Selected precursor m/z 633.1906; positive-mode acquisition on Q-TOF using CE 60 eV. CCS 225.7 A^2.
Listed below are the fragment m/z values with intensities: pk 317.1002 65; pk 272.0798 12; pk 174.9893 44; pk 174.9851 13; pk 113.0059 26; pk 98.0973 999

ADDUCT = [2M+H]+
NEUTRAL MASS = 316.0915
FORMULA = C13H20N2O3S2
FRAGMENTS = 174.9893 C6H7O2S2+; 98.0973 C6H12N+
SMILES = CS(=O)(=O)c1ccc(CNC(=O)C2CCCCCN2)s1
